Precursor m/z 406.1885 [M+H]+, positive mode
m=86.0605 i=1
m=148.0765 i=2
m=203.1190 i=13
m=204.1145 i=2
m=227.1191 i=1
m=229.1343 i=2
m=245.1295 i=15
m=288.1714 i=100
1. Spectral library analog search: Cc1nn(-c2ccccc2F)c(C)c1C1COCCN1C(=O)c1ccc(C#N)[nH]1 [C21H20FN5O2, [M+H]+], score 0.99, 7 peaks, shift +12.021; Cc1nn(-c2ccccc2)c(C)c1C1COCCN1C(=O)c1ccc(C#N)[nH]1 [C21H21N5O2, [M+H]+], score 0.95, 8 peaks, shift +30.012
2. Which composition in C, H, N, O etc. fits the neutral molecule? C22H23N5O3
3. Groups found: amide, methoxy, nitrile, benzene ring, morpholine, pyrazole
4. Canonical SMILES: COc1cccc(-n2nc(C)c(C3COCCN3C(=O)c3ccc(C#N)[nH]3)c2C)c1
5. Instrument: Bruker timsTOF Pro 2
6. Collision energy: 40 eV
7. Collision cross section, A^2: 205.9
